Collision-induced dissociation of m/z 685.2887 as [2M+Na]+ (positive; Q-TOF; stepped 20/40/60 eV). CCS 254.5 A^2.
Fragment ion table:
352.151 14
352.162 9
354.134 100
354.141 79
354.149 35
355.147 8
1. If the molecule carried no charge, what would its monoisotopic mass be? 331.1508
2. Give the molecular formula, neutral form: C15H20F3N3O2
